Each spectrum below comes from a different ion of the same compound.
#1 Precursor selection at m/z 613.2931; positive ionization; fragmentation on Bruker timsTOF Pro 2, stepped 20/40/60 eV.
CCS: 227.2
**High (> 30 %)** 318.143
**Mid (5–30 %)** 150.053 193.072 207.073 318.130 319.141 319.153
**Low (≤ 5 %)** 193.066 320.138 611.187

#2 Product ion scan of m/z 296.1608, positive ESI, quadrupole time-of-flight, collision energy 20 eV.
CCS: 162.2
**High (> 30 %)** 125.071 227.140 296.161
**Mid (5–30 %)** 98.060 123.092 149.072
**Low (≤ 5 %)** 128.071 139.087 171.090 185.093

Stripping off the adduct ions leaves 295.1519 from 613.2931 as [2M+Na]+; 295.1535 from 296.1608 as [M+H]+.
Question: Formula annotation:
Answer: C14H21N3O4
Question: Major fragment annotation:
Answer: from the [M+H]+ precursor, 149.072 C8H9N2O+; 128.071 C6H10NO2+; 125.071 C6H9N2O+; 123.092 C7H11N2+; 98.060 C5H8NO+
Question: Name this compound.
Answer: 2-(1-{2-[(1,3,5-trimethyl-1H-pyrazol-4-yl)oxy]acetyl}pyrrolidin-2-yl)acetic acid
Question: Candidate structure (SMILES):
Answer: Cc1nn(C)c(C)c1OCC(=O)N1CCCC1CC(=O)O
